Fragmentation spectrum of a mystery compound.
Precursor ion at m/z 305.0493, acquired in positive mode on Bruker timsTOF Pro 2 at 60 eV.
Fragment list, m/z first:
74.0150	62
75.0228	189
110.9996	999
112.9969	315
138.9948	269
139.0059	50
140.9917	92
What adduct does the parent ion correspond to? [M+H]+. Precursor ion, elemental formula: C15H11ClFN2O2+. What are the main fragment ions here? 138.9948 C7H4ClO+, 110.9996 C6H4Cl+, 75.0228 C6H3+, 74.0150 C6H2+. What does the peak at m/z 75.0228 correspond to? C6H3+. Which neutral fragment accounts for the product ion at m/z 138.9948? C8H7FN2O. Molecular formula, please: C15H10ClFN2O2. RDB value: 11. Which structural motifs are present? amide; lactam; benzene ring; aryl fluoride; aryl chloride. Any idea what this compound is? 4-(4-chlorobenzoyl)-8-fluoro-1,2,3,4-tetrahydroquinoxalin-2-one. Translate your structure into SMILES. O=C1CN(C(=O)c2ccc(Cl)cc2)c2cccc(F)c2N1.
